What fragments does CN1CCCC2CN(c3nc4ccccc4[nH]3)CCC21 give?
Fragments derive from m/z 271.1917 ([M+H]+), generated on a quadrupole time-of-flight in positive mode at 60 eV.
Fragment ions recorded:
Minor (<5%): m/z 77.0383 [C6H5+], 84.0806 [C5H10N+], 91.0421 [C6H5N+], 94.0652 [C6H8N+], 102.0339 [C7H4N+], 132.0687, 134.0717 [C7H8N3+], 172.0881 [C10H10N3+]
Intermediate (5-30%): m/z 92.0496 [C6H6N+], 110.0968 [C7H12N+], 129.0451 [C8H5N2+], 133.0651 [C7H7N3+]
Dominant (>30%): m/z 118.0530 [C7H6N2+], 119.0608 [C7H7N2+], 146.0720 [C8H8N3+]
Collision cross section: 164.0
